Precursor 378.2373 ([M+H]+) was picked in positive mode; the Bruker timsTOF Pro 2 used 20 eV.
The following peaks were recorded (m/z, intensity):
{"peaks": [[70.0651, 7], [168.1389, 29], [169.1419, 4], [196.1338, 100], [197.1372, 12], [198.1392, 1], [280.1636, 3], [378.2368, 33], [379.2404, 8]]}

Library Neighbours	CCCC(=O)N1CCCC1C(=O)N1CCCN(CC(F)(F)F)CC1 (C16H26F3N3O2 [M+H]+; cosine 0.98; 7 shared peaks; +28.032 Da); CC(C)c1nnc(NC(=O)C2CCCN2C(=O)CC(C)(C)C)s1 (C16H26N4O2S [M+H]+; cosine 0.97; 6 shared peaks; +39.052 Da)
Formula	C18H30F3N3O2
Smiles	CC(C)(C)CC(=O)N1CCCC1C(=O)N1CCCN(CC(F)(F)F)CC1
Name	3,3-dimethyl-1-{2-[4-(2,2,2-trifluoroethyl)-1,4-diazepane-1-carbonyl]pyrrolidin-1-yl}butan-1-one
